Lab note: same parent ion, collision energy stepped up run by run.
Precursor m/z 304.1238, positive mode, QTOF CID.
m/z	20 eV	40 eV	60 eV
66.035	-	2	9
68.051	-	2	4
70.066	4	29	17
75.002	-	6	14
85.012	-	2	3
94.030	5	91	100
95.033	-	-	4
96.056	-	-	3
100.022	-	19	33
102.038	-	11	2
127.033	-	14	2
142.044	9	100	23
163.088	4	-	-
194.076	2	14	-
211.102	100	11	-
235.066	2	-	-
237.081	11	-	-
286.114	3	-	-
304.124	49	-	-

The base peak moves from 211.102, C9H15N4S+, at the lowest energy to 94.030, C5H4NO+, at the highest.
Precursor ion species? [M+H]+. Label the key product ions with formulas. 237.081 C10H13N4OS+, 211.102 C9H15N4S+, 194.076 C9H12N3S+, 142.044 C5H8N3S+, 127.033 C5H7N2S+, 94.030 C5H4NO+, 70.066 C4H8N+. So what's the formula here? C14H17N5OS. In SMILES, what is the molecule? O=C(NC1(CNc2nc(C3CC3)ns2)CC1)c1ccc[nH]1.
